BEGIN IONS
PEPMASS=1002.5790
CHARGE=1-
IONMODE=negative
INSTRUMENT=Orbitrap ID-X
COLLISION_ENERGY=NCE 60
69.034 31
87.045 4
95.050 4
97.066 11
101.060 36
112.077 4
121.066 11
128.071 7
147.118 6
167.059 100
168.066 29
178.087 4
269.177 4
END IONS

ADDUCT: [M+HCOO]-
NEUTRAL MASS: 957.5814
PRECURSOR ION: C54H84NO16-
FORMULA: C53H83NO14
RDBE: 13
CLASS: Phenylpropanoids and polyketides > Macrolide lactams
GROUPS: lactone; lactam; ketone; alcohol; methoxy; piperidine
SMILES: C12(O)OC(CCC1C)CC(OC)C(C)=CC=CC=CC(C)CC(C)C(=O)C(OC)C(O)C(C)=CC(C)C(=O)CC(C(C)CC1CCC(OCCO)C(OC)C1)OC(=O)C1CCCCN1C(=O)C2=O
NAME: 001, RAD
